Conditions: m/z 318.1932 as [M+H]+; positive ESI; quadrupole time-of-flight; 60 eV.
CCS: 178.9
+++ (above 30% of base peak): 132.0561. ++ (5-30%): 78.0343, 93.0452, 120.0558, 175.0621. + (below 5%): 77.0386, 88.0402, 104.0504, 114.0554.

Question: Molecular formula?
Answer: C16H23N5O2
Question: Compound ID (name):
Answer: 3-(2-methylpropyl)-N-({[1,2,4]triazolo[4,3-a]pyridin-3-yl}methyl)morpholine-4-carboxamide
Question: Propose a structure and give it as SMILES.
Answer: CC(C)CC1COCCN1C(=O)NCc1nnc2ccccn12
